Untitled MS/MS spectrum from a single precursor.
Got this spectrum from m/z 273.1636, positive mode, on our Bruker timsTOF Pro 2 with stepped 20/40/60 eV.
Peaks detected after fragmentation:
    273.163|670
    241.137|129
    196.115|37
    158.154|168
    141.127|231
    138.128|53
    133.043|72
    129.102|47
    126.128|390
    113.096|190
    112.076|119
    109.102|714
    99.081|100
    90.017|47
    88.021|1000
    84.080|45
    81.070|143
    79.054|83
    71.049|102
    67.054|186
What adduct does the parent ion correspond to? [M+H]+. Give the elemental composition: C13H24N2O2S. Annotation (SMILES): CCC1(CC)C(NC(=O)C2CSCN2)CC1OC.
